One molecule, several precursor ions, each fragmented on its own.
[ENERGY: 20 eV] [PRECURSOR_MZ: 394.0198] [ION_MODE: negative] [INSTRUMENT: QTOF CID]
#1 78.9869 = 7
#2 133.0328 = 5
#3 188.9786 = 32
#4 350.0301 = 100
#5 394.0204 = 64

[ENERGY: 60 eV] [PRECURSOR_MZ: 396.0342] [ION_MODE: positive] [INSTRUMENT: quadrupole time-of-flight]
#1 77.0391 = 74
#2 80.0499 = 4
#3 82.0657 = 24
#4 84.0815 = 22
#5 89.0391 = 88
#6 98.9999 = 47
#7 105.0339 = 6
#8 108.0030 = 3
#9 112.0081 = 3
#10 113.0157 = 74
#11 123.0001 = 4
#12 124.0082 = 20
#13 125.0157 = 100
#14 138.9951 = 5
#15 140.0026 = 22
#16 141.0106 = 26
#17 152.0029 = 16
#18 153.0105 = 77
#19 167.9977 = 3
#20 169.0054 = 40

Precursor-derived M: 395.0271 from 394.0198 as [M-H]-; 395.0269 from 396.0342 as [M+H]+.
formula	C14H18ClNO6S2
fragments	from the [M+H]+ precursor, 153.0105 C8H6ClO+, 125.0157 C7H6Cl+, 113.0157 C6H6Cl+, 89.0391 C7H5+, 77.0391 C6H5+
smiles	Cc1c(Cl)cc(S(=O)(=O)N2CCC(CS(C)(=O)=O)C2)cc1C(=O)O
